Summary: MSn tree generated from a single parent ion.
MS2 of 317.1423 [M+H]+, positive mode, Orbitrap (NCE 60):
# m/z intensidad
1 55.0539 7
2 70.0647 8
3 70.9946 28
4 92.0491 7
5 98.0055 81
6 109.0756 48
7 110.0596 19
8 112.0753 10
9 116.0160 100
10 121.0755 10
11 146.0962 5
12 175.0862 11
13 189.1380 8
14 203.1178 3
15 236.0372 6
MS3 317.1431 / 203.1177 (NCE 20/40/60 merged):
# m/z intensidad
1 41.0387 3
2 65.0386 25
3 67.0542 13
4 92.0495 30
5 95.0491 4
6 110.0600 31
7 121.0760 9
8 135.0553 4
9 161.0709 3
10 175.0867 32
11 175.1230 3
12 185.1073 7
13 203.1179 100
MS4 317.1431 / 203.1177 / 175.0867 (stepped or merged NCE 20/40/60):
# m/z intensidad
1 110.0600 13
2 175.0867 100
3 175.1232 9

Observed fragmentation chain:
C16H21N4OS+, minus C4H6N2S gives C12H15N2O+, minus C2H4 gives C10H11N2O+
{"formula": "C16H20N4OS", "smiles": "Cc1cccc(NC(=O)C2CCCN(Cc3cscn3)C2)n1"}
